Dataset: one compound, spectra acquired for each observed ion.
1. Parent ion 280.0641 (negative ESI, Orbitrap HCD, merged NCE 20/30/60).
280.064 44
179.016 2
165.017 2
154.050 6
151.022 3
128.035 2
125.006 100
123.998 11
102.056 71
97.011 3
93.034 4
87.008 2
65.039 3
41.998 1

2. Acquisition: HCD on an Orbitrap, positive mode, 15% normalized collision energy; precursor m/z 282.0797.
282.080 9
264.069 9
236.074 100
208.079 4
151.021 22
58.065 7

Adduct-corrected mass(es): 281.0714 from 280.0641 as [M-H]-; 281.0724 from 282.0797 as [M+H]+.
Formula: C13H15NO4S
Product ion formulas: from the [M+H]+ precursor, 264.069 C13H14NO3S+, 236.074 C12H14NO2S+, 208.079 C11H14NOS+, 151.021 C8H7OS+, 58.065 C3H8N+
SMILES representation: CC(C)(NC(=O)C1CSc2ccccc2O1)C(=O)O
